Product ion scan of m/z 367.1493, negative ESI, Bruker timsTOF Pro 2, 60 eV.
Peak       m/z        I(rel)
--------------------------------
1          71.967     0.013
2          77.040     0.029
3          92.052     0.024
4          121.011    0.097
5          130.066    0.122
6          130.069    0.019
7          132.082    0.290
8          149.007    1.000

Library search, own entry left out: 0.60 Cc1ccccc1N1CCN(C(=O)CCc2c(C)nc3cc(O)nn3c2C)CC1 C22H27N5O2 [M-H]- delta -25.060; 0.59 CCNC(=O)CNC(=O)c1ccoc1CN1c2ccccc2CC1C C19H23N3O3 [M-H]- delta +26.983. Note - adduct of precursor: [M-H]-. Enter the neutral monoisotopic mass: 368.1558. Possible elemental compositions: C21H24N2O2S (+2.0 ppm), C20H26ClFO3 (+3.1 ppm), C26H24S (-9.0 ppm); 85 CHNOPSFCl formulas within 10 ppm. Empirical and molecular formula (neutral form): C21H24N2O2S. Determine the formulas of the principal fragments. 149.007 C8H5OS-; 132.082 C9H10N-; 130.066 C9H8N-; 121.011 C7H5S-. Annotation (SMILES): CC(C)NC(=O)CSc1ccccc1C(=O)Nc1ccc2c(c1)CCC2.
